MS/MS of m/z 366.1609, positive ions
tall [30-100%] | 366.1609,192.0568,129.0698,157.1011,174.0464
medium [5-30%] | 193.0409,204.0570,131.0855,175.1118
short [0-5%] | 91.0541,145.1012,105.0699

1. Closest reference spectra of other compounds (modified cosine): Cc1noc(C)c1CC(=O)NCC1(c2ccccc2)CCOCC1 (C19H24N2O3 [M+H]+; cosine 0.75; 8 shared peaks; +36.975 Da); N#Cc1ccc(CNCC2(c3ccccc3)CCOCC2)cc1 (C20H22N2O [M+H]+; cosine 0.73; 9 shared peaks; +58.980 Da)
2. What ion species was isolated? [M+H]+
3. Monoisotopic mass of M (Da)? 365.1540
4. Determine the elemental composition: C21H20FN3O2
5. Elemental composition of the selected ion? C21H21FN3O2+
6. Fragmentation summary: 204.0570 C10H7FN3O+, 192.0568 C9H7FN3O+, 174.0464 C9H5FN3+, 157.1011 C12H13+, 129.0698 C10H9+
7. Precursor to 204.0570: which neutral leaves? C11H14O
8. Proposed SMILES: c1ccccc1C1(CNC(=O)c2cc(F)cc3nccnc23)CCOCC1
9. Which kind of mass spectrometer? Orbitrap ID-X
10. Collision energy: 20% (normalized)
